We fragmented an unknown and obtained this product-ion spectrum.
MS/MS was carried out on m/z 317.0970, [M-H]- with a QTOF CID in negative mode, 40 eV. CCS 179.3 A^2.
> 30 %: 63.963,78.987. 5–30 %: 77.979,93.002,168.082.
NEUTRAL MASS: 318.1038
PRECURSOR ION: C16H17N2O3S-
FRAGMENTS: 168.082 C12H10N-; 93.002 C2H5O2S-; 78.987 CH3O2S-; 77.979 CH2O2S-; 63.963 O2S-
FORMULA: C16H18N2O3S
RDBE: 9
GROUPS: amide, benzene ring, pyridine
SMILES: CS(=O)(=O)CCNC(=O)c1cc(C2CC2)nc2ccccc12
